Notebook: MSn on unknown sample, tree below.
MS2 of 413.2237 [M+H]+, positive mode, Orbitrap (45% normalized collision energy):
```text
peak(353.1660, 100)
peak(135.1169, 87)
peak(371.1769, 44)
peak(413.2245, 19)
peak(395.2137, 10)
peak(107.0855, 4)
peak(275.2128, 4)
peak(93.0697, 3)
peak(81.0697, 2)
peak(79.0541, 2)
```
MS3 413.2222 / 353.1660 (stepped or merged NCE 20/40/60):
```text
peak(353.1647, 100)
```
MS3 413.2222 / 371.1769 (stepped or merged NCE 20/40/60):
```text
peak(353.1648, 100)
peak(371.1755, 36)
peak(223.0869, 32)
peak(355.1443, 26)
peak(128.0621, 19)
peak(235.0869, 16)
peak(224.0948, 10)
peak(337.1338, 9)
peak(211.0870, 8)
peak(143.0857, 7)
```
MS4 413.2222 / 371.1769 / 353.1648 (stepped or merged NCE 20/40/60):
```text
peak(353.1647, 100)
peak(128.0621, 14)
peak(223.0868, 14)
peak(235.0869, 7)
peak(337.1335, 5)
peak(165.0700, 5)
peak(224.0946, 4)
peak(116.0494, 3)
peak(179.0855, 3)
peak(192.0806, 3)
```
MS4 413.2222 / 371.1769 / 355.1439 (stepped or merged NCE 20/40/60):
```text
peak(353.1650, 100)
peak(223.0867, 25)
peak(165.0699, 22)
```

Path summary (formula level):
C27H29N2O2+, minus C3H8O gives C24H21N2O+
C27H29N2O2+, minus C3H6 gives C24H23N2O2+, minus H2O gives C24H21N2O+
C27H29N2O2+, minus C3H6 gives C24H23N2O2+, minus CH4 gives C23H19N2O2+
Formula: C27H28N2O2
Smiles: CC(C)Oc1ccc(-n2cnc3cc(C=Cc4ccc(C(C)(C)O)cc4)ccc32)cc1
Name: (E)-LHF-535
